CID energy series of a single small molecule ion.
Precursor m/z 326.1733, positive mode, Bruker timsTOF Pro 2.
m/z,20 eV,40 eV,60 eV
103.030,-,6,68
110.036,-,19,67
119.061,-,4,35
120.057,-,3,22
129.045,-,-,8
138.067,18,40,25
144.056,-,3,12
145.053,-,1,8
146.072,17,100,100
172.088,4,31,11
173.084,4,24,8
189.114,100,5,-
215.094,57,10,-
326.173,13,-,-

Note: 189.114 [C10H13N4+] is the top peak at low CE, replaced by 146.072 [C8H8N3+] once the energy is high.
Note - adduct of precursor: [M+H]+
Elemental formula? C16H19N7O
Proper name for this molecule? 4-(5-cyanopyridin-2-yl)-N-(1-ethyl-1H-pyrazol-4-yl)piperazine-1-carboxamide
Report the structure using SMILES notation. C(#N)c1ccc(N2CCN(C(=O)Nc3cnn(CC)c3)CC2)nc1
